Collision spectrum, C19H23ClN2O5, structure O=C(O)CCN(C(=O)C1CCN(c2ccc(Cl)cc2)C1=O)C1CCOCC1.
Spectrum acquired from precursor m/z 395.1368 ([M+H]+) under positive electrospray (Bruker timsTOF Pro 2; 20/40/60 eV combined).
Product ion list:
395.1371 <18>
377.1272 <29>
323.0797 <8>
311.0797 <71>
305.1056 <8>
293.0691 <86>
251.0595 <30>
239.0587 <12>
222.0327 <100>
221.0485 <70>
194.0379 <35>
166.0430 <4>
138.0116 <5>
130.0659 <4>
85.0654 <8>
